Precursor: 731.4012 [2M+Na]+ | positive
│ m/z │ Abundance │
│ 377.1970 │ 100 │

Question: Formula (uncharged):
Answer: C20H26N4O2
Question: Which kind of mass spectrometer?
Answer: Bruker timsTOF Pro 2
Question: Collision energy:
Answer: 60 eV
Question: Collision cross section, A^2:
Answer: 277.9
